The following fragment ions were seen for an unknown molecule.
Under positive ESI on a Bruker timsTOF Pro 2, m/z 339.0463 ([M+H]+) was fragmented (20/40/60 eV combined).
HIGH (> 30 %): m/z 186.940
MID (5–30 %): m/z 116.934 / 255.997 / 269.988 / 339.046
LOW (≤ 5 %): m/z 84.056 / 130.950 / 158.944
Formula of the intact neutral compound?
C13H15BrN4O2
Propose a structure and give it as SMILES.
C1CCC(c2nncn2C)N1C(=O)c1cc(Br)oc1C
